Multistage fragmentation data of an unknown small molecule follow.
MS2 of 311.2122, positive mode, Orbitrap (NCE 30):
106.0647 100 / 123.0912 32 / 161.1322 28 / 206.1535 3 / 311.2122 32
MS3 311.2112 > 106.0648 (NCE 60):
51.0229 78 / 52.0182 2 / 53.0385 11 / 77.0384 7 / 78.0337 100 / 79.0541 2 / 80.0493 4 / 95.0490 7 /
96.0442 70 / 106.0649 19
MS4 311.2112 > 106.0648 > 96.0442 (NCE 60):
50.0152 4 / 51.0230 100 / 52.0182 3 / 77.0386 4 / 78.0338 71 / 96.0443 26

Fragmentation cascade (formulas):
C20H27N2O+ -(C13H19NO)-> C7H8N+
Fragmented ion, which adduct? [M+H]+. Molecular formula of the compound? C20H26N2O. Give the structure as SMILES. CC(C)Cc1ccc(C(C)C(=O)NCCc2ccccn2)cc1.
